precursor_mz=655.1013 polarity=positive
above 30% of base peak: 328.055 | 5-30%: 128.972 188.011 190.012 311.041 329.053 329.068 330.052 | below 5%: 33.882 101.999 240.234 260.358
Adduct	[2M+H]+
Neutral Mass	327.0474
Formula	C15H12ClF2NO3
Groups	amide, alcohol, benzene ring, pyrrolidine, furan, aryl fluoride, aryl chloride
Smiles	O=C(c1ccoc1Cl)N1CC(O)CC1c1ccc(F)c(F)c1
Instrument	Bruker timsTOF Pro 2
Collision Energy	40 eV
Ccs	223.7
